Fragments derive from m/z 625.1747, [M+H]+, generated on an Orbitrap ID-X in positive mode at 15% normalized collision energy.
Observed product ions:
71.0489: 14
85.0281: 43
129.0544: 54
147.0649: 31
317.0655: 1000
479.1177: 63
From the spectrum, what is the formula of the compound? C28H32O16
Anyone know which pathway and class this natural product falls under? Shikimates and Phenylpropanoids > Flavonoids > Flavonols
Structure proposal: COc1cc(-c2oc3cc(O)cc(O)c3c(=O)c2OC2OC(COC3OC(C)C(O)C(O)C3O)C(O)C(O)C2O)ccc1O
